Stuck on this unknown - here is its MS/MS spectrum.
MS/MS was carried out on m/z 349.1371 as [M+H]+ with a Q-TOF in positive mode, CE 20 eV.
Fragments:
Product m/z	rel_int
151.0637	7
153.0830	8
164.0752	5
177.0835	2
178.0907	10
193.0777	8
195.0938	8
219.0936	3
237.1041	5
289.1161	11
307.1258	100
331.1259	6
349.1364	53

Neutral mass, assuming [M+H]+: 349.1371 - 1.0073 = 348.1298 Da.
formula_candidates=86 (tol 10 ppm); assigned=C18H18F2N2O3; error=+3.7 ppm; rdbe=10
Main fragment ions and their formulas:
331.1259 C18H17F2N2O2+, loss of water (H2O)
307.1258 C16H17F2N2O2+, loss of C2H2O
289.1161 C16H15F2N2O+, loss of C2H4O2
193.0777 C10H10FN2O+, loss of C8H9FO2
Fragmentation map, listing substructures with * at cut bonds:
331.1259 *C(COc1ccc(F)cc1)CN1CCC(=O)Nc2cc(F)ccc21
307.1258 *CN(CC(O)COc1ccc(F)cc1)c1ccc(F)cc1N*
193.0777 *CN1CCC(=O)Nc2cc(F)ccc21
On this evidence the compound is 8-fluoro-5-[3-(4-fluorophenoxy)-2-hydroxypropyl]-2,3,4,5-tetrahydro-1H-1,5-benzodiazepin-2-one (C18H18F2N2O3), SMILES c1cc(F)ccc1OCC(O)CN1CCC(=O)Nc2cc(F)ccc21.
